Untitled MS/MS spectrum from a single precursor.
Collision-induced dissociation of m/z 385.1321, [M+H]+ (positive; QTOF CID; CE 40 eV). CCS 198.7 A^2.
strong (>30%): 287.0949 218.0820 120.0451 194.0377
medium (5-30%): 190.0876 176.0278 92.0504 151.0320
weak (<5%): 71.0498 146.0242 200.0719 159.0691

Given [M+H]+, one obtains M = 385.1321 - 1.0073 = 384.1248 Da.
Taking C21H21ClN2O3 from the 137 candidates at 10 ppm (+2.0 ppm error, RDBE 12).
Main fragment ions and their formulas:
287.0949 C16H16ClN2O+, loss of C5H6O2
218.0820 C12H12NO3+, loss of C9H10ClN
194.0377 C10H9ClNO+, loss of C11H13NO2
190.0876 C11H12NO2+, loss of C10H10ClNO
120.0451 C7H6NO+, loss of C14H16ClNO2
Fragment-to-structure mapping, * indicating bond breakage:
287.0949 *Nc1cccc(C(=O)N2CCc3ccc(Cl)cc3C2)c1
218.0820 *C(=O)c1cccc(NC(=O)C2CCCO2)c1
194.0377 *C(=O)N1CCc2ccc(Cl)cc2C1
190.0876 *c1cccc(NC(=O)C2CCCO2)c1
The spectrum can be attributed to N-[3-(7-chloro-1,2,3,4-tetrahydroisoquinoline-2-carbonyl)phenyl]oxolane-2-carboxamide, C21H21ClN2O3, O=C(Nc1cccc(C(=O)N2CCc3ccc(Cl)cc3C2)c1)C1CCCO1.
